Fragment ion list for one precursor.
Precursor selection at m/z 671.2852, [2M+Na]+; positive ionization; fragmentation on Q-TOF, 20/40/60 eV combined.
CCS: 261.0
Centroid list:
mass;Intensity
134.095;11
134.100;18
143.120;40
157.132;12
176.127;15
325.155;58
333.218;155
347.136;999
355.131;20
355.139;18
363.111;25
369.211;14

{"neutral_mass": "324.1474", "precursor_ion": "C38H40N4NaO6+", "fragments": "347.136 C19H20N2NaO3+", "formula": "C19H20N2O3", "rdbe": "11", "groups": "amide, lactam, phenol, benzene ring", "smiles": "CCc1ccc(N2CC(C(=O)Nc3ccc(O)cc3)CC2=O)cc1", "name": "1-(4-ethylphenyl)-N-(4-hydroxyphenyl)-5-oxopyrrolidine-3-carboxamide"}
